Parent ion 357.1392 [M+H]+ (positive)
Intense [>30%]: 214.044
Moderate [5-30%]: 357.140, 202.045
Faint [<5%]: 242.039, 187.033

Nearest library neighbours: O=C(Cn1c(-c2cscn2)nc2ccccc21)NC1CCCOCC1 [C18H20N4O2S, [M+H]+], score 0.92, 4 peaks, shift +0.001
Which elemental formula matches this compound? C18H20N4O2S
Which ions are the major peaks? 242.039 C12H8N3OS+; 214.044 C11H8N3S+; 202.045 C10H8N3S+
What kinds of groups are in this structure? amide; benzene ring; imidazole; thiazole
Tentative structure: O=C(Cn1c(-c2cscn2)nc2ccccc21)NCC1CCOCC1
Instrument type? Bruker timsTOF Pro 2
Which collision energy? 40 eV
